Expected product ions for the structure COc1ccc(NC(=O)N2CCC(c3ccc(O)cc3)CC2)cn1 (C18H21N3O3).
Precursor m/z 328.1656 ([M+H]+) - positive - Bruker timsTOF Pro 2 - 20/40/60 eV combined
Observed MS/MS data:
m/z = 328.1664 rel = 240, m/z = 178.1236 rel = 147, m/z = 151.0511 rel = 1000, m/z = 136.0277 rel = 248, m/z = 119.0248 rel = 126, m/z = 108.0326 rel = 85, m/z = 91.0295 rel = 24
